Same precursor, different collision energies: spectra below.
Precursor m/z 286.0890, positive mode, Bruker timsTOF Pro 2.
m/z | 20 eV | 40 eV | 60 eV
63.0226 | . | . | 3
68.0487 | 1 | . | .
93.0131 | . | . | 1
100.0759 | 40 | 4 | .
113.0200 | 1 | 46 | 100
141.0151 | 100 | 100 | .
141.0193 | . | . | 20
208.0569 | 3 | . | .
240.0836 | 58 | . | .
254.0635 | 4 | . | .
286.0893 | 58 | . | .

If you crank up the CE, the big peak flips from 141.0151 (C7H3F2O+) to 113.0200 (C6H3F2+).
1. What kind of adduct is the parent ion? [M+H]+
2. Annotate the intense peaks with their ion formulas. 240.0836 C12H12F2NO2+, 141.0193 C6H5O4+, 141.0151 C7H3F2O+, 113.0200 C6H3F2+, 100.0759 C5H10NO+
3. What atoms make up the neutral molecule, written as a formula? C13H13F2NO4
4. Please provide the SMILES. COC1(C(=O)O)CCN(C(=O)c2cc(F)cc(F)c2)C1
